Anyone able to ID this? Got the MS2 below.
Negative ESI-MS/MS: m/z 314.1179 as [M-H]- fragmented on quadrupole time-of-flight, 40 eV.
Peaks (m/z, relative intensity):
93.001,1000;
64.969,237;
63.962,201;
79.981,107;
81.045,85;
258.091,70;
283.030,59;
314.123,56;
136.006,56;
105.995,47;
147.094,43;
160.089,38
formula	C13H21N3O4S
smiles	O=S(=O)(NCC1CCCOC1c1ccnn1C)C1COC1
